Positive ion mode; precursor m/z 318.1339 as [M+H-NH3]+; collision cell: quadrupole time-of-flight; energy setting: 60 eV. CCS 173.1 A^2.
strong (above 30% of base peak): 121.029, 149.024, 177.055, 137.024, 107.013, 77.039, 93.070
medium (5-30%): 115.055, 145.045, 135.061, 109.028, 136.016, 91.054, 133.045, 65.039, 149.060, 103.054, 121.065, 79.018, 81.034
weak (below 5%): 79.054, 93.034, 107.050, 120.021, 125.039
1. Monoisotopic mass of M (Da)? 334.1529
2. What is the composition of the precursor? C17H20NO5+
3. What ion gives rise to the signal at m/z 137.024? C7H5O3+
4. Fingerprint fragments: 77.039 = phenyl
5. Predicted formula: C17H22N2O5
6. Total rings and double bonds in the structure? 8
7. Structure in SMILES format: COCC1(C(N)=O)CCCN1C(=O)c1ccc2c(c1)OCCCO2
